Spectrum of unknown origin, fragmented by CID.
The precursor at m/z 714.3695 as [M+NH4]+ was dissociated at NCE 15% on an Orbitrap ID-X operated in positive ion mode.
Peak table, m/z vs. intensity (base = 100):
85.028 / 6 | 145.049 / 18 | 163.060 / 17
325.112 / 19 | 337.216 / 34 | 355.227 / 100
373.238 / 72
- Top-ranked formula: C35H52O14
- Any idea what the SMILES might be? CC12CCC(OC3OC(CO)C(O)C(O)C3OC3OC(CO)C(O)C(O)C3O)CC1=CCC1C2CCC2(C)C(C3=CC(=O)OC3)CCC12O
- Name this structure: Xysmalorin
